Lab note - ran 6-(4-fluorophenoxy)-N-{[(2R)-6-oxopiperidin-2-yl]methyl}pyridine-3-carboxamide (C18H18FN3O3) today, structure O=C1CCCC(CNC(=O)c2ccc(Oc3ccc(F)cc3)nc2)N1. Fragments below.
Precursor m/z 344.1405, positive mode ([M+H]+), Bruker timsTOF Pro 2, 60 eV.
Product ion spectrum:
75.0230,53;95.0129,147;95.0294,316;122.0405,410;133.0452,1000;140.0496,115;148.0560,75;158.0412,44;159.0480,32;160.0564,426;188.0512,354;216.0462,147
